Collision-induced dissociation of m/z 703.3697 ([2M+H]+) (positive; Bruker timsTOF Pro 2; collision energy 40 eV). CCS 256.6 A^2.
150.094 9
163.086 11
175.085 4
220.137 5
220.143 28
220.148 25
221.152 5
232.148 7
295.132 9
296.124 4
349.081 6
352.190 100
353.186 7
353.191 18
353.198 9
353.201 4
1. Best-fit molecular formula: C18H21N7O
2. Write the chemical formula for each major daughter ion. 352.190 C18H22N7O+, 296.124 C14H14N7O+, 295.132 C15H15N6O+, 220.143 C12H18N3O+, 175.085 C10H11N2O+, 163.086 C9H11N2O+
3. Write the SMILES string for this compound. Cn1ccnc1C1C(CNc2nccc(C#N)n2)CCC(=O)N1C1CC1
